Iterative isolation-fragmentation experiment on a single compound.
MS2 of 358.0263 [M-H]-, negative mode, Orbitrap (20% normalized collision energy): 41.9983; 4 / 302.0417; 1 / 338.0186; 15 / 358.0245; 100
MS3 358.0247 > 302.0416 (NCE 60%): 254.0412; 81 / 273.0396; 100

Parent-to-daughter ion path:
C16H9ClF4NO2- -(ClFH2)-> C16H7F3NO2-
Which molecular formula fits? C16H10ClF4NO2. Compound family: Indoles and derivatives / Indolines. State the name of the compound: Flindokalner. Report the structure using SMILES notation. COc1ccc(Cl)cc1C1(F)C(=O)Nc2cc(C(F)(F)F)ccc21.
